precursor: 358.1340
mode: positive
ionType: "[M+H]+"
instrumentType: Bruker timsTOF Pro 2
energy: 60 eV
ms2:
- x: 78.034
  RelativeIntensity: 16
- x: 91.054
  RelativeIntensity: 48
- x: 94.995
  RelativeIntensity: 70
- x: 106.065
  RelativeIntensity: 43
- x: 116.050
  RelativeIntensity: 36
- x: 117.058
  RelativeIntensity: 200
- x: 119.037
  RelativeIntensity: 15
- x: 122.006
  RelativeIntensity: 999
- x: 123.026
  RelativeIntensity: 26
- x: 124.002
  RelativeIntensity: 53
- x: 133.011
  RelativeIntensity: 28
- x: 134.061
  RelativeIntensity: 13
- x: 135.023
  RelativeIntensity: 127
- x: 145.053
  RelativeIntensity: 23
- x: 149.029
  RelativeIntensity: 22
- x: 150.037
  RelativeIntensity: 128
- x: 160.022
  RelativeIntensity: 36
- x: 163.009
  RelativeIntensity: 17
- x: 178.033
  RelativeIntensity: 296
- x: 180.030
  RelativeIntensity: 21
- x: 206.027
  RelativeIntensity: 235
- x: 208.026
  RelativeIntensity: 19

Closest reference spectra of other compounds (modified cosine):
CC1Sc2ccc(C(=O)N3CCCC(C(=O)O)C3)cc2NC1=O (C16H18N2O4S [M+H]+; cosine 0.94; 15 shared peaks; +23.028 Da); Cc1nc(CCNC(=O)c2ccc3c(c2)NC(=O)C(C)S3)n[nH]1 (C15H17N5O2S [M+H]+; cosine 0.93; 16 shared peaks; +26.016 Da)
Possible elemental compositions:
C8H19F4N5O6 (-1.2 ppm), C17H19N5O2S (+2.2 ppm), C18H20N3O3P (+7.0 ppm); 77 CHNOPSFCl formulas within 10 ppm
Identify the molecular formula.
C17H19N5O2S
In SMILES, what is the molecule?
N1(C(=O)c2ccc3c(c2)NC(=O)C(C)S3)CCC(c2n[nH]c(C)n2)C1
Compound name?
2-methyl-6-[3-(5-methyl-1H-1,2,4-triazol-3-yl)pyrrolidine-1-carbonyl]-3,4-dihydro-2H-1,4-benzothiazin-3-one
